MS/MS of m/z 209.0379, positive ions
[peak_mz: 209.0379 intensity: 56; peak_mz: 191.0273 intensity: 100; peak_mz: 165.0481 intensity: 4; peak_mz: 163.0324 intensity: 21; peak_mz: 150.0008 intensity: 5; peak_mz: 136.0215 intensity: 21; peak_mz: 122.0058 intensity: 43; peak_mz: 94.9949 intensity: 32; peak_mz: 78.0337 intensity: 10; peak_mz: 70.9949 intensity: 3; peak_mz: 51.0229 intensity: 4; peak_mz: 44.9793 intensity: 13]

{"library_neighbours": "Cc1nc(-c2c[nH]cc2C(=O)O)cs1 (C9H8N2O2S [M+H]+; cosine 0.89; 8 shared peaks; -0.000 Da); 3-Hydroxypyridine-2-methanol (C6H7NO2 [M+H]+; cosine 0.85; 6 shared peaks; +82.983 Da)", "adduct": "[M+H]+", "formula": "C9H8N2O2S", "smiles": "Cc1nc(-c2c[nH]c(C(=O)O)c2)cs1", "instrument": "Orbitrap ID-X, MSn scans merged into one pseudo-MS2", "collision_energy": "merged NCE 15/20/30/40/60"}
